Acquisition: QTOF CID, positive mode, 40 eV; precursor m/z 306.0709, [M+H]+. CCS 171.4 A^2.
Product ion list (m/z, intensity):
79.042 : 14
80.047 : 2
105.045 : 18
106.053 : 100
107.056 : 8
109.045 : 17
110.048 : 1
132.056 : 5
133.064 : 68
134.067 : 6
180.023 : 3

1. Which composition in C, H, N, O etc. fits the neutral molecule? C14H12FN3O2S
2. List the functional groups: aniline nitrogen, sulfonamide, benzene ring, pyrazole, aryl fluoride
3. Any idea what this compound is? 1-(2-fluorophenyl)-N-(1H-indazol-5-yl)methanesulfonamide
4. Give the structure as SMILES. Fc1ccccc1CS(=O)(=O)Nc1ccc2[nH]ncc2c1
